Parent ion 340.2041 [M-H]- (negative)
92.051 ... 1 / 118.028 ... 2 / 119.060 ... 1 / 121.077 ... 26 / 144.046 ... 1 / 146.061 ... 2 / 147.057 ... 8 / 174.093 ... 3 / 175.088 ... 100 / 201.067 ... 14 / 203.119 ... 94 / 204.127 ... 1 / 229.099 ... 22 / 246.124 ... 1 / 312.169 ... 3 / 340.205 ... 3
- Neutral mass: 341.2103
- Candidate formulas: C20H27N3O2 (+3.1 ppm), C16H33ClFNO3 (-5.6 ppm), C15H25F2N7 (-7.5 ppm); 27 CHNOPSFCl formulas within 10 ppm
- What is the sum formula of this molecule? C20H27N3O2
- Annotate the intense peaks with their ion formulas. 229.099 C13H13N2O2-, 203.119 C12H15N2O-, 201.067 C11H9N2O2-, 175.088 C10H11N2O-, 121.077 C7H9N2-
- Proposed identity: N-{3-[({[(cyclohex-3-en-1-yl)methyl]carbamoyl}amino)methyl]phenyl}cyclobutanecarboxamide
- Enter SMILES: O=C(NCc1cccc(NC(=O)C2CCC2)c1)NCC1CC=CCC1
- Instrument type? Bruker timsTOF Pro 2
- CE: 40 eV
- CCS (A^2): 185.0
